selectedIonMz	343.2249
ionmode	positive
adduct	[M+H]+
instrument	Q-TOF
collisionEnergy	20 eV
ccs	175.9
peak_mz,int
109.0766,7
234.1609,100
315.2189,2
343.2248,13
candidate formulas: C18H26N6O (+2.4 ppm), C16H31N4O2P (-2.5 ppm), C18H34N2S2 (+3.7 ppm), C12H28F2N6O3 (-4.3 ppm), C17H33F3OS (-8.2 ppm); 25 CHNOPSFCl formulas within 10 ppm
formula: C18H26N6O
fragments: 234.1609 C13H20N3O+; 109.0766 C6H9N2+
smiles: Cc1c(CCC(=O)N2CCCC2Cn2cc(C3CC3)nn2)cnn1C
